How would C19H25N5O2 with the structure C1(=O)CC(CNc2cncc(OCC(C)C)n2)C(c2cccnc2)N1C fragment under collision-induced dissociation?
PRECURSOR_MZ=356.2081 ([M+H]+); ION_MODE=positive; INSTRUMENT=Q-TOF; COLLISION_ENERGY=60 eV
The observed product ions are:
>30%: 118.066 [C8H8N+], 124.051 [C5H6N3O+]. 5-30%: 91.054, 92.050 [C6H6N+], 95.026 [C4H3N2O+], 106.040 [C5H4N3+], 117.058 [C8H7N+], 121.077 [C7H9N2+], 130.066 [C9H8N+], 146.061 [C9H8NO+], 177.102 [C10H13N2O+].
